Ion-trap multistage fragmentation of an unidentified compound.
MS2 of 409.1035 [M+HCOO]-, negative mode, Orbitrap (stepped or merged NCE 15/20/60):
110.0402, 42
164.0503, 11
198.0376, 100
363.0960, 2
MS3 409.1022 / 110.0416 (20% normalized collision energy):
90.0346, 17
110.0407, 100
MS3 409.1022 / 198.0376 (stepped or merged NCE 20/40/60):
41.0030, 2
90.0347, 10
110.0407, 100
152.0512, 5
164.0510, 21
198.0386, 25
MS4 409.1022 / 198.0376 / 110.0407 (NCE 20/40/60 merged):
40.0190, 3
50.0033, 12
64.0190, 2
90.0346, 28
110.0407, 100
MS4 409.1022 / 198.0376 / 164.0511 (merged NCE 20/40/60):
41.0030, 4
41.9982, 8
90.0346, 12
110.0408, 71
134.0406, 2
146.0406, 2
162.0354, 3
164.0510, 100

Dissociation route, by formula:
C19H19F2N2O4S-, minus C13H14FNO4S gives C6H5FN-
Chemical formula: C18H18F2N2O2S
Propose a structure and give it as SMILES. O=C(CCSCCC(=O)Nc1cccc(F)c1)Nc1cccc(F)c1
